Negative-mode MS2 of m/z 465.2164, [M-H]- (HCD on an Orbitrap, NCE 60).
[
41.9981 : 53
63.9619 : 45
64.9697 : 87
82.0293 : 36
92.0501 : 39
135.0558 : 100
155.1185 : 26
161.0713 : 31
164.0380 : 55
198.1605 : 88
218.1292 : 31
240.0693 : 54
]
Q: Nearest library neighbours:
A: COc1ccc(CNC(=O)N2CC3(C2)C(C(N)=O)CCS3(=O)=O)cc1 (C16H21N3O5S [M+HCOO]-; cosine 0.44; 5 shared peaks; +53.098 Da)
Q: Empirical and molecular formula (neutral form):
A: C22H34N4O5S
Q: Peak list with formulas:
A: 240.0693 C11H14NO3S-; 198.1605 C10H20N3O-; 164.0380 C5H10NO3S-; 135.0558 C7H7N2O-; 64.9697 HO2S-
Q: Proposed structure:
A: CCC(C)NC(=O)CN1CCN(C(=O)c2ccc(S(=O)(=O)NCC3CCCO3)cc2)CC1
